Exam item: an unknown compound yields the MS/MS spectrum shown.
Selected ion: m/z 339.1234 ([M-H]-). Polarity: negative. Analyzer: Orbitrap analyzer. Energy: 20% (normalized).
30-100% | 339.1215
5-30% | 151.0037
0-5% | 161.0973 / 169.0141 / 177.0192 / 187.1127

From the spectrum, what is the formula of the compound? C20H20O5. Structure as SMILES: CC(C)=CCc1cc(C2CC(=O)c3c(O)cc(O)cc3O2)ccc1O. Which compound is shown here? Licoflavanone. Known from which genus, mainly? Glycyrrhiza.
